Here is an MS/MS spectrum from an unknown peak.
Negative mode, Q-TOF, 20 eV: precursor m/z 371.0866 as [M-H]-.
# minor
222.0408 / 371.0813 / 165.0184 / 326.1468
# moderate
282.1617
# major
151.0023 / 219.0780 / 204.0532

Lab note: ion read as [M-H]-, so M = 371.0866 + 1.0073 = 372.0939 Da.
Formula: C19H17FN2O3S, -1.4 ppm, RDBE 12 (one of 152 candidates at 10 ppm).
Fragments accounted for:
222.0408 C11H9FNOS-, loss of C8H7NO2
219.0780 C11H11N2O3-, loss of C8H5FS
151.0023 C8H4FS-, loss of C11H12N2O3
Fragment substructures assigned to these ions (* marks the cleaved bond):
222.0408 *CN(C)C(=O)c1cc2c(F)cccc2s1
219.0780 *C(=O)N(C)CC(=O)Nc1cccc(OC)c1
151.0023 *c1cc2c(F)cccc2s1
Taken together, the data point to c12cc(C(=O)N(C)CC(=O)Nc3cccc(OC)c3)sc1cccc2F (C19H17FN2O3S).
